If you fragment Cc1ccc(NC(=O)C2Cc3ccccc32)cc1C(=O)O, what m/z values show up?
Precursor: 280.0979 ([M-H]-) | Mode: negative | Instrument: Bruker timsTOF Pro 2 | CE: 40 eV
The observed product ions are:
>30%: 103.042 [C7H5N-] 104.050 [C7H6N-] 106.066 [C7H8N-] 115.055 [C9H7-] 130.043 [C9H6O-] 145.053 [C9H7NO-] 196.077 206.097 [C15H12N-] 210.092 [C14H12NO-] 217.091 [C16H11N-] 218.097 [C16H12N-] 220.077 [C15H10NO-] 221.084 [C15H11NO-]. 5-30%: 107.049 [C7H7O-] 203.073 234.093 [C16H12NO-].
CCS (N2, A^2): 172.6
